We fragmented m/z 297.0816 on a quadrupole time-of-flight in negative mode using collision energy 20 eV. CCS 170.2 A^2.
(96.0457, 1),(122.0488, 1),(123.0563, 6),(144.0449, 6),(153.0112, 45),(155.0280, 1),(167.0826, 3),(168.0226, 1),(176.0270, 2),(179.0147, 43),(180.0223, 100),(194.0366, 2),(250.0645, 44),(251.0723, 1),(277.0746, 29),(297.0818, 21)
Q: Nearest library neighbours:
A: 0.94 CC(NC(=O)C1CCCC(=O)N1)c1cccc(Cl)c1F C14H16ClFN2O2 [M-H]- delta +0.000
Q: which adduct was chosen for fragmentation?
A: [M-H]-
Q: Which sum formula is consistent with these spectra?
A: C14H16ClFN2O2
Q: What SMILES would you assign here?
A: C1CC(=O)NC(C(=O)NC(C)c2cc(Cl)ccc2F)C1
